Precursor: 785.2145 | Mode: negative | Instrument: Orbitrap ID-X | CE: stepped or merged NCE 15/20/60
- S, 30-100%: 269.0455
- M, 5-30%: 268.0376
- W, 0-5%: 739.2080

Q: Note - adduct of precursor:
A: [M+HCOO]-
Q: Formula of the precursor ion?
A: C34H41O21-
Q: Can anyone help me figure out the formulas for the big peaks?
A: 269.0455 C15H9O5-; 268.0376 C15H8O5-
Q: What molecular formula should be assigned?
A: C33H40O19
Q: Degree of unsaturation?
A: 14
Q: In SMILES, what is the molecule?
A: CC1OC(OC2C(Oc3cc(O)c4c(=O)cc(-c5ccc(O)cc5)oc4c3)OC(COC3OC(CO)C(O)C(O)C3O)C(O)C2O)C(O)C(O)C1O
